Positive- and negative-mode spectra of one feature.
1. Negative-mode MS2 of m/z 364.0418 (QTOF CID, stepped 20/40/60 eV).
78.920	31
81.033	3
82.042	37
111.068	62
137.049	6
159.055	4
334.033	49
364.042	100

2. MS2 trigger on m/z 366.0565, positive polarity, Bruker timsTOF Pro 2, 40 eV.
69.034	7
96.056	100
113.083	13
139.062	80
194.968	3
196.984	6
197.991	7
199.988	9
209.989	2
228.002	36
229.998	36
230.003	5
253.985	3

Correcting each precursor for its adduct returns 365.0491 from 364.0418 as [M-H]-, 365.0492 from 366.0565 as [M+H]+.
{"formula": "C14H16BrN5O2", "fragments": "from the [M+H]+ precursor, 228.002 C9H11BrNO+; 197.991 C8H9BrN+; 139.062 C5H7N4O+; 113.083 C4H9N4+; 96.056 C4H6N3+", "name": "rac-(2R,3R)-2-(5-bromopyridin-3-yl)-N-[2-(1H-1,2,4-triazol-5-yl)ethyl]oxolane-3-carboxamide", "smiles": "O=C(NCCc1ncn[nH]1)C1CCOC1c1cncc(Br)c1"}
